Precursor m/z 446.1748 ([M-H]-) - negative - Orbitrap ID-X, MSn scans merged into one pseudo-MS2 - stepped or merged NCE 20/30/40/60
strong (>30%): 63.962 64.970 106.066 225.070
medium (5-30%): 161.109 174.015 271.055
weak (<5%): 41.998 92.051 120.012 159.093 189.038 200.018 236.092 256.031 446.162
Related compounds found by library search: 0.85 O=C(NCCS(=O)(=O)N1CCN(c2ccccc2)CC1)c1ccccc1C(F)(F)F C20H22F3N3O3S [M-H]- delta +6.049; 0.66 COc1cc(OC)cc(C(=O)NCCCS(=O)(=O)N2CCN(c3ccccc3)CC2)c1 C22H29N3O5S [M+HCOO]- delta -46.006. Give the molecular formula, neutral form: C22H29N3O5S. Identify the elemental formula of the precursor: C22H28N3O5S-. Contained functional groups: amide; methoxy; aniline nitrogen; sulfonamide; benzene ring; piperazine. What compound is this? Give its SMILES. COc1ccc(CC(=O)NCCS(=O)(=O)N2CCN(c3ccccc3)CC2)cc1OC.
